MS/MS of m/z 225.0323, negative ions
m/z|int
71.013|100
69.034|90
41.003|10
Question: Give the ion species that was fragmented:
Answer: [M-H]-
Question: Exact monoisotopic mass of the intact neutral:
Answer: 226.0397
Question: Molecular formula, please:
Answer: C11H11ClO3
Question: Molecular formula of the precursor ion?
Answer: C11H10ClO3-
Question: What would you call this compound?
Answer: 3-(3-chlorophenyl)-3-hydroxycyclobutane-1-carboxylic acid
Question: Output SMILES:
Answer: c1cc(Cl)cc(C2(O)CC(C(=O)O)C2)c1
Question: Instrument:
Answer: Orbitrap ID-X
Question: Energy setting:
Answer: NCE 60
